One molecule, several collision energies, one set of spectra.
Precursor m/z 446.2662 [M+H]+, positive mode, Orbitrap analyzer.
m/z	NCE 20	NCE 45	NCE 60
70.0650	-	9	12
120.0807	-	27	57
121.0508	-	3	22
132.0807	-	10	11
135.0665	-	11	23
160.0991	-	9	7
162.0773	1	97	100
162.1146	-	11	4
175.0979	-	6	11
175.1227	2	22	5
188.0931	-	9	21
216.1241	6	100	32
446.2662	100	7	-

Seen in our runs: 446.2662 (C25H32N7O+) tops the low-energy scan, 162.0773 (C7H8N5+) tops the high-energy scan.
Q: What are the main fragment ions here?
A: 216.1241 C11H14N5+; 188.0931 C9H10N5+; 175.1227 C11H15N2+; 175.0979 C9H11N4+; 162.1146 C10H14N2+; 162.0773 C7H8N5+; 135.0665 C6H7N4+; 132.0807 C9H10N+
Q: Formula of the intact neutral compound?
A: C25H31N7O
Q: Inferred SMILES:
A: Cc1nnc2ccc(N3CCC(OCC#CCN4CCN(c5ccccc5)CC4)CC3)nn12
